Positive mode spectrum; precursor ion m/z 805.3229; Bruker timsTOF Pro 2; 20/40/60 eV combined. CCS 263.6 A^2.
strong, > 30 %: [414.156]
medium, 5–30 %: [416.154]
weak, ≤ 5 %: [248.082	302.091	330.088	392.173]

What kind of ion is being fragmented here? [2M+Na]+. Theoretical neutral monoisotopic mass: 391.1663. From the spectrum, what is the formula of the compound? C20H26ClN3O3. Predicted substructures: amide; benzene ring; piperidine; aryl chloride. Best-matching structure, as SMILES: CC(C)c1noc(CCC(=O)N2CCCC(COc3ccccc3Cl)C2)n1.
